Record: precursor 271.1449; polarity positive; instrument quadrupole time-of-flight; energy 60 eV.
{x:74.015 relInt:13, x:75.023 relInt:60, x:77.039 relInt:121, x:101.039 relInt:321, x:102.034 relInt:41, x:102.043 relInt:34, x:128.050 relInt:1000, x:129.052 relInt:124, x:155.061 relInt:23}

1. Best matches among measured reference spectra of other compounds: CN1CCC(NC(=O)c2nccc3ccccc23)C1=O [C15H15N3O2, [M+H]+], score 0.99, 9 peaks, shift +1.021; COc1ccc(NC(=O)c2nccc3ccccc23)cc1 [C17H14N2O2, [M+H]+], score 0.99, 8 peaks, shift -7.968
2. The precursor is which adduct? [M+H]+
3. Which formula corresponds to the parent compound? C16H18N2O2
4. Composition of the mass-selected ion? C16H19N2O2+
5. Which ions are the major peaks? 128.050 C9H6N+, 77.039 C6H5+
6. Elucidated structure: CC1COCC(C)N1C(=O)c1nccc2ccccc12
7. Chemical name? 1-(3,5-dimethylmorpholine-4-carbonyl)isoquinoline
